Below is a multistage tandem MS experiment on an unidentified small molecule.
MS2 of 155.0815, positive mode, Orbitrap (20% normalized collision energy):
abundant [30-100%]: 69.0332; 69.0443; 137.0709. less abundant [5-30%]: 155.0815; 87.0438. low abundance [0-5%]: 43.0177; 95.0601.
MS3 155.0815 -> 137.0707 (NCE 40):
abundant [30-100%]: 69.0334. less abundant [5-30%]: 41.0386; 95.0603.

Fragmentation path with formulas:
C7H11N2O2+ -(H2O)-> C7H9N2O+
1. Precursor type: [M+H]+
2. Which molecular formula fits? C7H10N2O2
3. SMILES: CC(CC(=O)O)n1cccn1
4. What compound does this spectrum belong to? 3-(1H-Pyrazol-1-yl)butanoic acid
